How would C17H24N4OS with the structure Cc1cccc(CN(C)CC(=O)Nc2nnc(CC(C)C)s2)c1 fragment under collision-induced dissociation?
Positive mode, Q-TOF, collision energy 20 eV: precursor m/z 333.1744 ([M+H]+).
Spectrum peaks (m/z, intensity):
|m/z (Th)|I|
|:---|:---|
|105.070|190|
|148.113|1000|
|158.075|29|
|262.138|44|
|333.175|488|
CCS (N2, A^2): 188.3
